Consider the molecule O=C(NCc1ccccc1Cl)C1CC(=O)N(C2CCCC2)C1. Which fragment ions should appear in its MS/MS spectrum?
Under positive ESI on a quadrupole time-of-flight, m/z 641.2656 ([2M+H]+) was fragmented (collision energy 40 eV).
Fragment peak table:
30-100%: m/z 321.1368
5-30%: m/z 98.0969; 224.0478
Collision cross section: 251.5
